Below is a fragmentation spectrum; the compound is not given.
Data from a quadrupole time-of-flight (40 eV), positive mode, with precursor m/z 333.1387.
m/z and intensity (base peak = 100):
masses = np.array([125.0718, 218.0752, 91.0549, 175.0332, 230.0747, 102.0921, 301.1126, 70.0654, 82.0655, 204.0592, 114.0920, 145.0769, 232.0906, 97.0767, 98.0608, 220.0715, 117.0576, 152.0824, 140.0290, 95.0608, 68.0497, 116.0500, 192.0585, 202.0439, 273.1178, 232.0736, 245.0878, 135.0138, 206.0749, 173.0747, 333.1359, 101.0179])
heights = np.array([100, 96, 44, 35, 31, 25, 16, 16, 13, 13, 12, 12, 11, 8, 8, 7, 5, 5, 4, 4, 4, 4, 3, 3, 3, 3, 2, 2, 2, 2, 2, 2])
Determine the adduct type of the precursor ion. [M+H]+
Molecule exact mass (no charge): 332.1307
Which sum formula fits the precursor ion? C16H21N4O2S+
For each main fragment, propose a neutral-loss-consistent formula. 301.1126 C15H17N4OS+; 230.0747 C12H12N3S+; 218.0752 C11H12N3S+; 175.0332 C9H7N2S+; 125.0718 C6H9N2O+; 102.0921 C5H12NO+; 91.0549 C7H7+; 70.0654 C4H8N+
Write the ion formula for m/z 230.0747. C12H12N3S+
NEUTRAL_LOSSES: CH4O (methanol) to 301.1126
Key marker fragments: 91.0549 = benzyl/tropylium
Composition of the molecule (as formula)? C16H20N4O2S
IHD? 9
Functional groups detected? lactam; methoxy; benzene ring; piperazine
Annotated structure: COCCN1CCN(c2nnc(Cc3ccccc3)s2)CC1=O
Proposed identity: 4-(5-benzyl-1,3,4-thiadiazol-2-yl)-1-(2-methoxyethyl)piperazin-2-one
